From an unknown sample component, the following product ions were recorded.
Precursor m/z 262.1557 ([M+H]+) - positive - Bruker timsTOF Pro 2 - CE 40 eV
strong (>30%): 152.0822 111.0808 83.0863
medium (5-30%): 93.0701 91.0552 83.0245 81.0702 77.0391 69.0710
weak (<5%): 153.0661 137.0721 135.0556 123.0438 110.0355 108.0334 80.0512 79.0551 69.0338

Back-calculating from [M+H]+, 262.1557 - 1.0073 yields a neutral mass of 261.1484 Da.
Accurate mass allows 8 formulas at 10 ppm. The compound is C14H19N3O2 (+2.7 ppm, 7 rings plus double bonds).
So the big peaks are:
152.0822 C7H10N3O+, loss of C7H10O
137.0721 C7H9N2O+, loss of C7H11NO
110.0355 C4H4N3O+, loss of C10H16O
83.0863 C6H11+, loss of C8H9N3O2
83.0245 C3H3N2O+, loss of C11H17NO
81.0702 C6H9+, loss of C8H11N3O2
69.0710 C5H9+, loss of C9H11N3O2
Fragments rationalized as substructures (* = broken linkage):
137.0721 *CCC1CC1c1nc(*)no1
83.0863 *C1CC1CCC
81.0702 *C1CC1CCC
Annotated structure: 3-(2-propyl-1,3-oxazol-4-yl)-5-[(1R,2R)-2-propylcyclopropyl]-1,2,4-oxadiazole (C14H19N3O2), CCCc1nc(-c2noc(C3CC3CCC)n2)co1
